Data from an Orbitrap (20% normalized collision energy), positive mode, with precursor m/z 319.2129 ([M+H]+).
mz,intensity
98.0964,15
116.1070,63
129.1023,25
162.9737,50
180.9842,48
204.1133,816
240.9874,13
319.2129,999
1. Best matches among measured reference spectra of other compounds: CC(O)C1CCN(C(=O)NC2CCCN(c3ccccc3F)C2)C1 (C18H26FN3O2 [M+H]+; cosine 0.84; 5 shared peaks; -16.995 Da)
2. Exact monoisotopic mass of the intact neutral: 318.2056
3. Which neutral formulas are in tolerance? C17H26N4O2 (+0.1 ppm), C10H26N10S (-2.0 ppm), C14H27FN4O3 (-3.4 ppm); 8 CHNOPSFCl formulas within 5 ppm
4. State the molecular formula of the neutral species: C17H26N4O2
5. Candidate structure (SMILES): CCC1(O)CCN(C(=O)Nc2ccc(N3CCCCC3)nc2)C1
6. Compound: 3-ethyl-3-hydroxy-N-[6-(piperidin-1-yl)pyridin-3-yl]pyrrolidine-1-carboxamide
